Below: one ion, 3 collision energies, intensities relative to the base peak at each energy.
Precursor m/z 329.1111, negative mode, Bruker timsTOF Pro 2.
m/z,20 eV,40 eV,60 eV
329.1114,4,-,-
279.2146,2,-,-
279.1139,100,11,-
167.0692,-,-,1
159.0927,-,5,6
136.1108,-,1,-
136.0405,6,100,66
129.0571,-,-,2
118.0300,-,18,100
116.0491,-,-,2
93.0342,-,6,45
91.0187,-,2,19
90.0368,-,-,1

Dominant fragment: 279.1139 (C17H15N2O2-) at low energy, 118.0300 (C7H4NO-) at high energy.
- Adduct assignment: [M-H]-
- Label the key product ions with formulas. 279.1139 C17H15N2O2-, 136.0405 C7H6NO2-, 118.0300 C7H4NO-, 93.0342 C6H5O-, 91.0187 C6H3O-
- Formula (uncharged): C18H16F2N2O2
- 2D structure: O=C(NCCc1c[nH]c2ccccc12)c1ccccc1OC(F)F
